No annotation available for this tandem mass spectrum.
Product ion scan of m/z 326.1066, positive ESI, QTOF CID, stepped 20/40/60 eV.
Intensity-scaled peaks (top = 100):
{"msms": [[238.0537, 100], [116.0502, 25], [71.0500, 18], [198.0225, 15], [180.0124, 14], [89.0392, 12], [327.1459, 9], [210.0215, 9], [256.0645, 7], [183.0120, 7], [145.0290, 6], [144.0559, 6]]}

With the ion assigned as [M+H-H2O]+, the free molecule has mass 326.1066 + 17.0033 = 343.1099.
For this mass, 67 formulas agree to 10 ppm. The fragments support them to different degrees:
C15H19ClFN3O3 0.0 ppm, 96%
C14H19FN3O4P +0.5 ppm, 96%
C13H15F2N5O4 +2.0 ppm, 96%
C15H21NO6S +2.7 ppm, 96%
C17H18N3O3P +3.8 ppm, 96%
Both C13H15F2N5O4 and C15H21NO6S rationalize the MS/MS pattern to the same extent, and the correct formula is C15H21NO6S (+2.7 ppm, RDBE 6).
Identify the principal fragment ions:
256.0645 C11H14NO4S+, loss of C4H6O
238.0537 C11H12NO3S+, loss of C4H8O2
210.0215 C9H8NO3S+, loss of C6H12O2
198.0225 C8H8NO3S+, loss of C7H12O2
180.0124 C8H6NO2S+, loss of C7H14O3
89.0392 C7H5+, loss of C8H15NO5S
71.0500 C4H7O+, loss of C11H13NO4S
Suggested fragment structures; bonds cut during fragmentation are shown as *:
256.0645 *CC(C)NS(=O)(=O)c1cccc(C)c1C(=O)O
238.0537 *CC(C)NS(=O)(=O)c1cccc(C)c1C(*)=O
198.0225 *NS(=O)(=O)c1cccc(C)c1C(*)=O
89.0392 *c1cccc(C)c1*
The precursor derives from 2-methyl-6-{[1-(oxolan-3-yloxy)propan-2-yl]sulfamoyl}benzoic acid (C15H21NO6S), SMILES Cc1cccc(S(=O)(=O)NC(C)COC2CCOC2)c1C(=O)O.
